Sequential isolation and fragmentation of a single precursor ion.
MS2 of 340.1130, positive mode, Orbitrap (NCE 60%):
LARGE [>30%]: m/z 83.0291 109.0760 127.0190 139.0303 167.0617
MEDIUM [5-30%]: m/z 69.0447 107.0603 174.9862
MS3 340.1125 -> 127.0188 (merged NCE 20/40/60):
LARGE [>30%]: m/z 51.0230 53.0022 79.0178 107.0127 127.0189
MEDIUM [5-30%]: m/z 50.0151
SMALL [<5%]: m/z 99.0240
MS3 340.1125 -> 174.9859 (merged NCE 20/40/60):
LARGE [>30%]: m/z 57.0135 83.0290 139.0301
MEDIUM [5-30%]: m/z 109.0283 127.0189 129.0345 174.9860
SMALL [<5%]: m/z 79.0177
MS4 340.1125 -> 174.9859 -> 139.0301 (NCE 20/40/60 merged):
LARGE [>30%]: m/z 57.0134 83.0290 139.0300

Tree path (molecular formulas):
C15H19FN3O3S+ -(C9H15N3)-> C6H4FO3S+
adduct: [M+H]+
formula: C15H18FN3O3S
smiles: CCOc1ccc(S(=O)(=O)N2CC(Cn3ccnc3)C2)cc1F
name: 1-{[1-(4-ethoxy-3-fluorobenzenesulfonyl)azetidin-3-yl]methyl}-1H-imidazole
